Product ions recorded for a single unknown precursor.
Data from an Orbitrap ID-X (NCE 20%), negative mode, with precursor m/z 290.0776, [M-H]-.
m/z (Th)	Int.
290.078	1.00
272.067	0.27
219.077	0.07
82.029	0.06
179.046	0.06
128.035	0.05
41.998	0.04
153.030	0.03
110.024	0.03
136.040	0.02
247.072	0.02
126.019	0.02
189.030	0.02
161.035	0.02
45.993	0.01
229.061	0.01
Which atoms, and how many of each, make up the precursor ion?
C13H12N3O5-
Write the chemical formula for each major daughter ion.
272.067 C13H10N3O4-, 219.077 C11H11N2O3-, 82.029 C4H4NO-
Best-fit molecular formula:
C13H13N3O5
Which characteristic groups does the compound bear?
amide; imide; nitro; benzene ring
Best-matching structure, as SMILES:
Cc1c(C(=O)NC2CCC(=O)NC2=O)cccc1[N+](=O)[O-]
